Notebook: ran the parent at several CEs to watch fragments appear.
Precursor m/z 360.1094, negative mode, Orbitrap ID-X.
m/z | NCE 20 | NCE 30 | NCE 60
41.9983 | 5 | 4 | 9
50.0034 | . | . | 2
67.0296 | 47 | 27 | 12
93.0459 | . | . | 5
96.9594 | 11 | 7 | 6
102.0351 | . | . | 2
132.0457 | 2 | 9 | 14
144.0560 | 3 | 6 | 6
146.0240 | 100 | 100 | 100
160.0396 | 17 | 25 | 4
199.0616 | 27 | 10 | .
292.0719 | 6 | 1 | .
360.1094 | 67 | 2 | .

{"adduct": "[M-H]-", "fragments": "199.0616 C10H7N4O-, 146.0240 C8H4NO2-, 132.0457 C8H6NO-, 67.0296 C3H3N2-", "formula": "C19H15N5O3", "smiles": "O=C(CN1C(=O)c2ccccc2C1=O)NCc1cccnc1-n1ccnc1"}
